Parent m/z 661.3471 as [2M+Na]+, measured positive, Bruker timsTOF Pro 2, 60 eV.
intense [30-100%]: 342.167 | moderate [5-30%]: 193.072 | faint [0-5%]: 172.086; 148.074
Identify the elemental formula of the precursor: C36H50N2NaO8+
Which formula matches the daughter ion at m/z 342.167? C18H25NNaO4+
Which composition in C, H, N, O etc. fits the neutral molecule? C18H25NO4
Predicted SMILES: CC(Oc1ccc(C(C)(C)C)cc1)C(=O)NC1CC(C(=O)O)C1
